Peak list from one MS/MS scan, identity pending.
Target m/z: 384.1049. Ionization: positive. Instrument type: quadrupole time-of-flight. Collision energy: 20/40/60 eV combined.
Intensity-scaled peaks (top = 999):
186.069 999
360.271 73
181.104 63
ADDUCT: [M+Na]+
NEUTRAL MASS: 361.1148
PRECURSOR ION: C19H20FNNaO3S+
FORMULA: C19H20FNO3S
SMILES: Cc1ccc(C(=O)N2CCCC2c2cccc(F)c2)cc1S(C)(=O)=O
